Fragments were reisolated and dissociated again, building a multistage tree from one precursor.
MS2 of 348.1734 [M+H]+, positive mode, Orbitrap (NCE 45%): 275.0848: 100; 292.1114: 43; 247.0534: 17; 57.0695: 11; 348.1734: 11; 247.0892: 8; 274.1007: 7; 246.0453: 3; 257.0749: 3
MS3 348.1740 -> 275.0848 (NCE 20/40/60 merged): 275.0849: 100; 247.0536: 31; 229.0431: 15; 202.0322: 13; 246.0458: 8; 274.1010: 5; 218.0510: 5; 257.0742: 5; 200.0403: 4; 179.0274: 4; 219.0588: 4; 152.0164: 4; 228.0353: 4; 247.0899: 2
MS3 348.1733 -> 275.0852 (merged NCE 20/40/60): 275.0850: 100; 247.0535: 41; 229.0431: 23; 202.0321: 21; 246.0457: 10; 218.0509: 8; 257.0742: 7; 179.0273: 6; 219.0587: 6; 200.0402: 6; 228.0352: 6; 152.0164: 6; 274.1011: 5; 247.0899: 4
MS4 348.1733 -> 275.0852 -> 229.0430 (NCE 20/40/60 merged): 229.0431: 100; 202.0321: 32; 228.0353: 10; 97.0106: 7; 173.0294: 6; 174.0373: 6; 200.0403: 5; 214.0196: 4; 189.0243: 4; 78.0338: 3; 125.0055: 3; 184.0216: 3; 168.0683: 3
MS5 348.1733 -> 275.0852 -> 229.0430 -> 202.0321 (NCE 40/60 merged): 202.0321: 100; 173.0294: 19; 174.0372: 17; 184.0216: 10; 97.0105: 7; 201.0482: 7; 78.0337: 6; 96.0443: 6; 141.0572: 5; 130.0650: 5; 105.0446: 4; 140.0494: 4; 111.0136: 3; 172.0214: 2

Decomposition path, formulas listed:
C18H26N3O2S+ -(C4H11N)-> C14H15N2O2S+ -(C2H6O)-> C12H9N2OS+ -(CHN)-> C11H8NOS+
Formula	C18H25N3O2S
Smiles	CCOc1ccc2nc(N3CCC(C(=O)NC(C)(C)C)C3)sc2c1
Name	N-tert-butyl-1-(6-ethoxy-1,3-benzothiazol-2-yl)pyrrolidine-3-carboxamide
